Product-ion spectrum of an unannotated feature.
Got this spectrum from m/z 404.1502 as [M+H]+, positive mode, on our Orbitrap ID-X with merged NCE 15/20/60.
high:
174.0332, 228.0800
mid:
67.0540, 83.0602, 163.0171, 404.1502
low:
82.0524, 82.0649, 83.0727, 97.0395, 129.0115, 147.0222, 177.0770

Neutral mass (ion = [M+H]+): 404.1502 - 1.0073 = 403.1429 Da.
Entry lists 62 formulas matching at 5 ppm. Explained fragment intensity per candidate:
C17H21N7O3S +0.7 ppm, 100%
C25H17N5O -1.0 ppm, 98%
C15H23FN5O5P +2.1 ppm, 100%
C14H22FN7O4S -2.2 ppm, 100%
Candidate C17H21N7O3S preferred (+0.7 ppm, RDBE 11); candidates such as C15H23FN5O5P achieve the same coverage only with more heteroatom kinds.
Candidate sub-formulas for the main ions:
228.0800 C9H14N3O2S+, loss of C8H8N4O
177.0770 C8H9N4O+, loss of C9H13N3O2S
174.0332 C5H8N3O2S+, loss of C12H14N4O
129.0115 C4H5N2OS+, loss of C13H17N5O2
83.0602 C4H7N2+, loss of C13H15N5O3S
82.0524 C4H6N2+, loss of C13H16N5O3S
67.0540 C5H7+, loss of C12H15N7O3S
Portions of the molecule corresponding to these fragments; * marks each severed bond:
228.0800 *C1CCN(S(=O)(=O)c2nccn2C)CC1
177.0770 *Oc1ncc(-c2cnn(C)c2)cn1
Conclusion: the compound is Cn1cc(-c2cnc(OC3CCN(S(=O)(=O)c4nccn4C)CC3)nc2)cn1, formula C17H21N7O3S.
